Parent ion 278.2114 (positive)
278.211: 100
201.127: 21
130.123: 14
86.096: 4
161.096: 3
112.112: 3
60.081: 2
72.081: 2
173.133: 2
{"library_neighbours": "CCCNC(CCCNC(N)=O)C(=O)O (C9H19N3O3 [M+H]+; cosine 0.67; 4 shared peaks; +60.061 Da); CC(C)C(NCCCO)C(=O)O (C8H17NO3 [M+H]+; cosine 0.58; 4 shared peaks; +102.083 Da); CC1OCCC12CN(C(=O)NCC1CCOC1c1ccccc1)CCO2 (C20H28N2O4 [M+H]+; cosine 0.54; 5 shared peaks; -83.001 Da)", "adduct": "[M+H]+", "candidate_formulas": "C17H27NO2 (-0.2 ppm), C10H27N7S (-2.7 ppm), C12H28ClN5 (+2.9 ppm); 4 CHNOPSFCl formulas within 5 ppm", "formula": "C17H27NO2", "fragments": "201.127 C14H17O+, 130.123 C7H16NO+, 86.096 C5H12N+", "rdbe": "5", "class": "Benzenoids > Indanes", "smiles": "C(C)(C)NC(C)C(O)COc1ccc(C)c2c1CCC2", "name": "Zenidolol", "instrument": "Orbitrap ID-X", "collision_energy": "NCE 20%"}
